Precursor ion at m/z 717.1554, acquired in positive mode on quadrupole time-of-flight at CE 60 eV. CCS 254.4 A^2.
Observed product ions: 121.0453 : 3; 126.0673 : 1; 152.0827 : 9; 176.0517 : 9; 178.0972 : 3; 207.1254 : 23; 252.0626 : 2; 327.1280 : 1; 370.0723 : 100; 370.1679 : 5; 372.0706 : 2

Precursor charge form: [2M+Na]+. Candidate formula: C17H17NO5S. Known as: N-cyclopropyl-N-(1,1-dioxo-1lambda6-thiolan-3-yl)-2-oxo-2H-chromene-3-carboxamide. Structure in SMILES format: O=C(c1cc2ccccc2oc1=O)N(C1CC1)C1CCS(=O)(=O)C1.
